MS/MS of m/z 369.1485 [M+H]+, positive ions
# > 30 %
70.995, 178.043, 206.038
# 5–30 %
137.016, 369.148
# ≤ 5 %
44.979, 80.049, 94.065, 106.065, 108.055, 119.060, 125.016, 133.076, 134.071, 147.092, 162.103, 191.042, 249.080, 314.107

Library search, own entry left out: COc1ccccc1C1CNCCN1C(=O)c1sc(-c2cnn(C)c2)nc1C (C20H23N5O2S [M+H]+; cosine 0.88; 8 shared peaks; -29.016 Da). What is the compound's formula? C18H20N6OS. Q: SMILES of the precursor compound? Cn1cc(-c2nc(C)c(C(=O)N3CCNCC3c3cccnc3)s2)cn1. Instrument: Orbitrap ID-X. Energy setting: NCE 20/30/60 merged.
